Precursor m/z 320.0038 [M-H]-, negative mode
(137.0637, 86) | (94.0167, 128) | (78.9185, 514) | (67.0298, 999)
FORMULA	C13H12BrN3O2
PRECURSOR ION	C13H11BrN3O2-
FRAGMENTS	94.0167 C4H2N2O-; 78.9185 Br-; 67.0298 C3H3N2-
GROUPS	amide, benzene ring, imidazole, aryl bromide
SMILES	O=C(c1cnc[nH]1)N1CCOc2ccc(Br)cc2C1
INSTRUMENT	Bruker timsTOF Pro 2
COLLISION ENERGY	60 eV
CCS	162.9
